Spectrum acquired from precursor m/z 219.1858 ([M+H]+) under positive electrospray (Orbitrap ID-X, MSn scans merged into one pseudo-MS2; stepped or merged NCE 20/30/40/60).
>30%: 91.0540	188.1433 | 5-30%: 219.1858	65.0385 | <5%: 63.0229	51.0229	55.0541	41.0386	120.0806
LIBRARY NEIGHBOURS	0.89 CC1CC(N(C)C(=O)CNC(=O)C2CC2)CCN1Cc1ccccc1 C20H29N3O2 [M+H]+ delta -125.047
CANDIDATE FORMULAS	C14H22N2 (+1.0 ppm), C11H23FN2O (-4.2 ppm)
FORMULA	C14H22N2
PRECURSOR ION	C14H23N2+
FRAGMENTS	188.1433 C13H18N+; 91.0540 C7H7+; 65.0385 C5H5+
DIAGNOSTIC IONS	91.0540 = benzyl/tropylium
SMILES	c1(CN2CCC(C)C(NC)C2)ccccc1
NAME	1-BENZYL-N,4-DIMETHYLPIPERIDIN-3-AMINE
